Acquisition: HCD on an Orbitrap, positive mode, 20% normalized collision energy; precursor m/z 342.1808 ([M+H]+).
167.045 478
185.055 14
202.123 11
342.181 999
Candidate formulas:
C9H21F2N9O3 (-0.1 ppm), C11H27N5O5S (+0.7 ppm), C19H23N3O3 (-1.2 ppm), C14H26F3N3OS (-3.9 ppm); 20 CHNOPSFCl formulas within 5 ppm
Which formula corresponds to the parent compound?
C19H23N3O3
Unsaturation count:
10
Give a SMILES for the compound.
c1(OC)ncnc(OC)c1C(=O)N1CCC(Cc2ccccc2)CC1
